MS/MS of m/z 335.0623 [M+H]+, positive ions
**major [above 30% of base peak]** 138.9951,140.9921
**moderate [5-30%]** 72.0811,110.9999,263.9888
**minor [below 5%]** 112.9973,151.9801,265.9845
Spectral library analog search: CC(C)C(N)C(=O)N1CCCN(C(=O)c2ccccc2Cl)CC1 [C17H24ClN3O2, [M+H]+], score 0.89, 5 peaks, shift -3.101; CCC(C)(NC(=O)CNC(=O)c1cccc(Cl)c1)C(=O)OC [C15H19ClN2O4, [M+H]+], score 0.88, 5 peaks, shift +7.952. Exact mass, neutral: 334.0543. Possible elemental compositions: C16H15ClN2O2S (+2.2 ppm), C14H14N4O2S2 (-2.4 ppm), C8H13F3N4O5S (-2.5 ppm); 110 CHNOPSFCl formulas within 10 ppm. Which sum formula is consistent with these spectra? C16H15ClN2O2S. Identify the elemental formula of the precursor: C16H16ClN2O2S+. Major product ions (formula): 263.9888 C12H7ClNO2S+; 138.9951 C7H4ClO+; 110.9999 C6H4Cl+; 72.0811 C4H10N+. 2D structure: O=C(Nc1sccc1C(=O)N1CCCC1)c1ccccc1Cl. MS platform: Bruker timsTOF Pro 2. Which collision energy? 40 eV. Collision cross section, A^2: 173.0.
